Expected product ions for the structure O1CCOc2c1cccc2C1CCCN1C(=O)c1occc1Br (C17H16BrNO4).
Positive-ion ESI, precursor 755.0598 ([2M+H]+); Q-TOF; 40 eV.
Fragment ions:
masses: [241.9755, 241.9806, 243.9783, 378.0324]
heights: [9, 20, 56, 100]
annotation: [null, "C9H9BrNO2+", null, "C17H17BrNO4+"]
CCS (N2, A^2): 232.1
